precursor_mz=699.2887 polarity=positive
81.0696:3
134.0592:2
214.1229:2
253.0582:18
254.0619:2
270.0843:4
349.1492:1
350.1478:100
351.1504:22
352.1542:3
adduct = [2M+H]+
neutral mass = 349.1402
formula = C18H18F3N3O
precursor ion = C36H37F6N6O2+
smiles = CC12CC(CN1C(=O)c1ccc(Cn3ccc(C(F)(F)F)n3)cc1)C2
instrument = Bruker timsTOF Pro 2
collision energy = 40 eV
ccs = 245.7
